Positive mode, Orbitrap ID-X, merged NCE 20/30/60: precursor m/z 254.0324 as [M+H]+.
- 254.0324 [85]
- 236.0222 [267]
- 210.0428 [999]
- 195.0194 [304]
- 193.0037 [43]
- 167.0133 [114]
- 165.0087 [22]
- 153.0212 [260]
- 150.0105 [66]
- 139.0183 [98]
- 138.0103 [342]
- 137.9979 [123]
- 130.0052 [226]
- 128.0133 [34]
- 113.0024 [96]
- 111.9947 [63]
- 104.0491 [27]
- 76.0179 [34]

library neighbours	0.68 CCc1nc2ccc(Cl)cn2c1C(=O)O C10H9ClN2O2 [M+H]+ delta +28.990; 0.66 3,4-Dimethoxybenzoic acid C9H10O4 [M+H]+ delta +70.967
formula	C10H8ClN3O3
fragments	236.0222 C10H7ClN3O2+; 210.0428 C9H9ClN3O+; 195.0194 C8H6ClN3O+; 193.0037 C8H4ClN3O+; 111.9947 C5H3ClN+
neutral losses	H2O (water) to 236.0222, CO2 (carbon dioxide) to 210.0428
groups	carboxylic acid; methoxy; pyridine; pyrazole; aryl chloride
smiles	COc1cc(C(=O)O)n(-c2ncccc2Cl)n1
